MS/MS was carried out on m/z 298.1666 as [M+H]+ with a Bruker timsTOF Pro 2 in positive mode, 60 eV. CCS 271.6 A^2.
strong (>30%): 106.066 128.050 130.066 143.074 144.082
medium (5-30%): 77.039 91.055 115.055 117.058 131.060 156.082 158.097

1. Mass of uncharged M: 297.1590
2. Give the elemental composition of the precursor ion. C16H20N5O+
3. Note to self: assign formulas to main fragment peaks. 158.097 C11H12N+; 144.082 C10H10N+; 143.074 C10H9N+; 130.066 C9H8N+; 128.050 C9H6N+; 117.058 C8H7N+; 106.066 C7H8N+; 91.055 C7H7+
4. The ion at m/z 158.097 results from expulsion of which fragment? C5H8N4O
5. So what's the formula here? C16H19N5O
6. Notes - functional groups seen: amide; benzene ring
7. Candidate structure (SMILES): CC12CCCCC1N(C(=O)Cn1cnnn1)c1ccccc12
